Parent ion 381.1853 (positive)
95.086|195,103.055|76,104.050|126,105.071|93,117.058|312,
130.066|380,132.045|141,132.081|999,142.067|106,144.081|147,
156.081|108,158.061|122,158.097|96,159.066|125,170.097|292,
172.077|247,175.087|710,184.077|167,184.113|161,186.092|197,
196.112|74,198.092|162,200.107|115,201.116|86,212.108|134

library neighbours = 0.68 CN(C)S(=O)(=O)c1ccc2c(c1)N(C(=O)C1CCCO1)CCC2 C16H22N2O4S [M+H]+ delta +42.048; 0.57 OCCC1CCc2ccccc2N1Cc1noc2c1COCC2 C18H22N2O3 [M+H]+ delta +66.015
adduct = [M+H]+
neutral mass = 380.1770
candidate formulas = C19H28N2O4S (+2.7 ppm), C16H26F2N2O6 (+5.6 ppm), C21H29ClO4 (+6.8 ppm), C22H22F2N4 (-8.5 ppm); 78 CHNOPSFCl formulas within 10 ppm
formula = C19H28N2O4S
smiles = CC(C)C1OCCC1C(=O)N1CCCc2ccc(S(=O)(=O)N(C)C)cc21
instrument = Bruker timsTOF Pro 2
collision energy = 60 eV
ccs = 186.8
